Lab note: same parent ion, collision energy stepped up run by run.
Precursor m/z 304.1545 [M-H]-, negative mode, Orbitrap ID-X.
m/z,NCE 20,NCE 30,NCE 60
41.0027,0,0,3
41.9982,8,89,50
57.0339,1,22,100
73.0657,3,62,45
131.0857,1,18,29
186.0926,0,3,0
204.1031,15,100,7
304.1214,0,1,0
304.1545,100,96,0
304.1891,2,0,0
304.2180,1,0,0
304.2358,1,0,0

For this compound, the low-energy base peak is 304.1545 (C17H22NO4-) and the high-energy base peak is 57.0339 (C3H5O-).
Identify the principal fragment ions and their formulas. 204.1031 C12H14NO2-; 73.0657 C4H9O-; 57.0339 C3H5O-; 41.9982 CNO-. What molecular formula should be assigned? C17H23NO4. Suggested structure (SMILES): Cc1ccc(C2CN(C(=O)OC(C)(C)C)CC2C(=O)O)cc1.
